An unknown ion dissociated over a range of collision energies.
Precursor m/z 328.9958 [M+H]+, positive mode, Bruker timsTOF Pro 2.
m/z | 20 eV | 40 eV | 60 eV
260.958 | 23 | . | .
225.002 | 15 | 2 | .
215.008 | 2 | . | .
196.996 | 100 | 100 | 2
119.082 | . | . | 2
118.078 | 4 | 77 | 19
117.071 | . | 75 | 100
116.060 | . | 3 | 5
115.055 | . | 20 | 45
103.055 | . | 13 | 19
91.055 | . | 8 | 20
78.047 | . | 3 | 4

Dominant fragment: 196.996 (C9H10Br+) at low energy, 117.071 (C9H9+) at high energy.
fragments	260.958 C9H10BrO2S+, 196.996 C9H10Br+, 118.078 C9H10+, 117.071 C9H9+, 115.055 C9H7+
formula	C12H13BrN2O2S
smiles	Cc1cc(C)c(S(=O)(=O)n2cccn2)c(C)c1Br
